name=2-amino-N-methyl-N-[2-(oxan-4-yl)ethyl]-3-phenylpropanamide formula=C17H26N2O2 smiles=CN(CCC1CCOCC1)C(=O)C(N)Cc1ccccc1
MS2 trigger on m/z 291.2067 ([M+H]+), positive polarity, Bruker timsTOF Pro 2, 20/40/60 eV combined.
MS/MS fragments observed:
BIG PEAKS (> 30 %): [120.081	144.139]
MID-SIZE PEAKS (5–30 %): [77.039	103.055	113.097	291.207]
SMALL PEAKS (≤ 5 %): [91.055	93.070]
